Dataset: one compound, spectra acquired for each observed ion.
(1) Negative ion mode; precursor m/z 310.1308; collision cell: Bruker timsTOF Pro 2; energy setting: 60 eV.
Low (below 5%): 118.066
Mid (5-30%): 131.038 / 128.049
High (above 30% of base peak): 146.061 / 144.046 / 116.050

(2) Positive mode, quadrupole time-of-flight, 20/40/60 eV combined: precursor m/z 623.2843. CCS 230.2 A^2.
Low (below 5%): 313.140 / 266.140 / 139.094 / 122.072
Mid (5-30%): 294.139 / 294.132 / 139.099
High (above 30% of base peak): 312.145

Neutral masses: 311.1381 from 310.1308 as [M-H]-, 311.1385 from 623.2843 as [2M+H]+.
{"formula": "C16H17N5O2", "fragments": "from the [M-H]- precursor, 146.061 C9H8NO-; 144.046 C9H6NO-; 131.038 C6H3N4-; 128.049 C9H6N-; 116.050 C8H6N-", "smiles": "O=C1CC(C(=O)NCc2nnc3n2CCC3)c2ccccc2N1"}
